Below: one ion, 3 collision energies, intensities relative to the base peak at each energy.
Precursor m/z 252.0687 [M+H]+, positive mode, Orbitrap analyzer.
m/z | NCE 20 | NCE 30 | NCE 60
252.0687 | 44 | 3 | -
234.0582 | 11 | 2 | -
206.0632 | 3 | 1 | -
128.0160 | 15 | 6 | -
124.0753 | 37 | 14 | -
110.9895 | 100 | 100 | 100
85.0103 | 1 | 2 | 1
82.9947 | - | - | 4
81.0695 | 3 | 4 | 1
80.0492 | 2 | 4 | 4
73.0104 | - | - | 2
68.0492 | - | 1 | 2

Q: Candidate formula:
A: C12H13NO3S
Q: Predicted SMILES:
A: C(=O)(c1ccsc1)N1C2CCC1C(C(=O)O)C2
